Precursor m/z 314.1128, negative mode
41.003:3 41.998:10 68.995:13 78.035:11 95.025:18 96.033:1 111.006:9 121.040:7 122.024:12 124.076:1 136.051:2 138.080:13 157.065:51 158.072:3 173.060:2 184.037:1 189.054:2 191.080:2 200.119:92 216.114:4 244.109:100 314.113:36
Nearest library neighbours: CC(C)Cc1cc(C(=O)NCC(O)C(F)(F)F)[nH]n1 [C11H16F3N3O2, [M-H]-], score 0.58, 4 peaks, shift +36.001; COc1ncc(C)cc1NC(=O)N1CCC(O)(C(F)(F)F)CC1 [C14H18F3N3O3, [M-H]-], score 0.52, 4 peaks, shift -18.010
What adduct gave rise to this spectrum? [M-H]-
Anyone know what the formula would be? C14H16F3N3O2
Any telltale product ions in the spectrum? 41.998 = cyanate
SMILES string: CC(C)CC1=NN(C(=O)c2ccncc2)C(O)(C(F)(F)F)C1
Which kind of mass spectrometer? Orbitrap ID-X, MSn scans merged into one pseudo-MS2
Energy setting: stepped or merged NCE 20/30/40/60
